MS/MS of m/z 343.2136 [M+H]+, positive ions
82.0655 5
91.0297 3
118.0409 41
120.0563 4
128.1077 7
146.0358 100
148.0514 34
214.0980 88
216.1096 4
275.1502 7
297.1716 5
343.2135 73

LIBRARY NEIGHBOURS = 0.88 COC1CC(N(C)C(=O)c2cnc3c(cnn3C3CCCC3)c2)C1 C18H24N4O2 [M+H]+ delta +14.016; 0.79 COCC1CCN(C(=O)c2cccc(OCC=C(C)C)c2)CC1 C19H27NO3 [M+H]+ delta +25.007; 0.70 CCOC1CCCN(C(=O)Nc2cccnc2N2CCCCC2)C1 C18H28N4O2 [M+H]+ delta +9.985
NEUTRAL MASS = 342.2056
CANDIDATE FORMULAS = C19H26N4O2 (+2.2 ppm), C15H31FO7 (+2.8 ppm), C9H24F2N10O2 (+3.4 ppm), C19H34OS2 (+3.6 ppm); 33 CHNOPSFCl formulas within 10 ppm
FORMULA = C19H26N4O2
FRAGMENTS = 275.1502 C14H19N4O2+, 214.0980 C12H12N3O+, 148.0514 C7H6N3O+, 146.0358 C7H4N3O+, 118.0409 C6H4N3+
GROUPS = amide; pyridine; piperidine; pyrazole
SMILES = C(C)OC1CCCN(C(=O)c2cnc3c(cnn3C3CCCC3)c2)C1
NAME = 1-{1-cyclopentyl-1H-pyrazolo[3,4-b]pyridine-5-carbonyl}-3-ethoxypiperidine
INSTRUMENT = Bruker timsTOF Pro 2
COLLISION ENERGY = 20/40/60 eV combined
CCS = 189.0
